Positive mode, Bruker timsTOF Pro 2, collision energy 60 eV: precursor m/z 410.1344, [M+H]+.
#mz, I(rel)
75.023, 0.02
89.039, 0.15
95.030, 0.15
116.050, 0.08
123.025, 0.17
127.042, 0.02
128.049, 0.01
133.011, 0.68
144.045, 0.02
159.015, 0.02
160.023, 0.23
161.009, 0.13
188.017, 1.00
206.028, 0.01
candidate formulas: C17H23F4N3S2 (+0.4 ppm), C13H21ClFN7O5 (-1.3 ppm), C22H20FN3O2S (+2.7 ppm), C22H17F2N3O3 (+8.1 ppm), C14H27ClF3N3OS2 (+8.6 ppm); 173 CHNOPSFCl formulas within 10 ppm
formula: C22H20FN3O2S
rdbe: 14
name: 1-(3-fluorobenzoyl)-4-(5-phenyl-1,3-thiazole-4-carbonyl)-1,4-diazepane
smiles: c1(F)cccc(C(=O)N2CCCN(C(=O)c3ncsc3-c3ccccc3)CC2)c1
